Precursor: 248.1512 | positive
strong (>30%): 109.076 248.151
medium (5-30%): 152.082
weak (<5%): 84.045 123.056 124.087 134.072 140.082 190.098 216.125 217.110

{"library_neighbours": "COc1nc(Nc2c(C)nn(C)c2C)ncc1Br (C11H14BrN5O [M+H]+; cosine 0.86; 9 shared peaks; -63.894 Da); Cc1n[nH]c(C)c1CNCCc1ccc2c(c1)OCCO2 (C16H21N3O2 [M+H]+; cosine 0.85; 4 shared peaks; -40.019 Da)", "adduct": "[M+H]+", "neutral_mass": "247.1433", "candidate_formulas": "C9H18FN5O2 (-2.1 ppm), C12H17N5O (+2.5 ppm), C10H22N3O2P (-4.2 ppm), C11H22ClN3O (-4.9 ppm), C11H21NO5 (+7.9 ppm); 7 CHNOPSFCl formulas within 10 ppm", "formula": "C12H17N5O", "smiles": "n1c(C)c(Nc2nc(C)cc(OC)n2)c(C)n1C", "instrument": "Bruker timsTOF Pro 2", "collision_energy": "stepped 20/40/60 eV", "ccs": "157.2"}
